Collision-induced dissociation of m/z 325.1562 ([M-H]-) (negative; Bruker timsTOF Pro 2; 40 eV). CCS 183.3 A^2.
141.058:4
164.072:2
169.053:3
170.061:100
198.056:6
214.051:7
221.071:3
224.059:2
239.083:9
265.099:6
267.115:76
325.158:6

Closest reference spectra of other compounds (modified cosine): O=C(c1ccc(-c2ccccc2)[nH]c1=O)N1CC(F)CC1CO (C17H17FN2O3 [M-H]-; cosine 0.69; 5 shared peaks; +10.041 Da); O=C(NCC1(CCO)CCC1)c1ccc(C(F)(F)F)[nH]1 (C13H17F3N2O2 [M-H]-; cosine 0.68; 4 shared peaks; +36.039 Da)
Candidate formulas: C12H28ClN4O2P (-1.1 ppm), C19H22N2O3 (+1.3 ppm), C9H23FN8O2S (-4.3 ppm), C14H31ClN2S2 (+5.4 ppm); 39 CHNOPSFCl formulas within 10 ppm
Chemical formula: C19H22N2O3
Formula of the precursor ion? C19H21N2O3-
Which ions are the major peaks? 267.115 C16H15N2O2-; 239.083 C14H11N2O2-; 170.061 C11H8NO-
Annotated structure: O=c1[nH]c(-c2ccccc2)ccc1C(=O)N1CCCC1C(C)(C)O
